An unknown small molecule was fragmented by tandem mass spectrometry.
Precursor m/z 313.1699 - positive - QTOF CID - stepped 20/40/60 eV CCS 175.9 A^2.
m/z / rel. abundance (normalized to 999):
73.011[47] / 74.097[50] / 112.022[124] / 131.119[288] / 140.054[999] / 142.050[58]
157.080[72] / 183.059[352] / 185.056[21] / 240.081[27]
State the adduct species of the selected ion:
[M+H]+
Neutral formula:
C14H24N4O2S
Candidate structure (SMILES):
c1(C(CC)NC(=O)NCC(=O)NCC(C)C)nc(C)cs1
